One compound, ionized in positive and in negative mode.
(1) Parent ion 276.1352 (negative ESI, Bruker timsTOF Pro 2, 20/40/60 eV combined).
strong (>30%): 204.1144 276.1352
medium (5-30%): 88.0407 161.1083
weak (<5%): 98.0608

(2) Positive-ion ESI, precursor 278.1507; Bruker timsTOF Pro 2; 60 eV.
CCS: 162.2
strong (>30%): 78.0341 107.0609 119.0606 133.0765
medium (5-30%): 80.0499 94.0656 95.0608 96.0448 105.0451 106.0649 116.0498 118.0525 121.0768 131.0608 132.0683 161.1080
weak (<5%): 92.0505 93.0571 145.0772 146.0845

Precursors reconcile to 277.1425 from 276.1352 as [M-H]-; 277.1434 from 278.1507 as [M+H]+.
Formula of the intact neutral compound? C14H19N3O3. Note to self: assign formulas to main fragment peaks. from the [M-H]- precursor, 204.1144 C11H14N3O-; 161.1083 C10H13N2-; 98.0608 C5H8NO-; 88.0407 C3H6NO2-. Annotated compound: 3-{[1-(pyridin-2-yl)piperidin-3-yl]formamido}propanoic acid. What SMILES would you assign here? O=C(O)CCNC(=O)C1CCCN(c2ccccn2)C1.
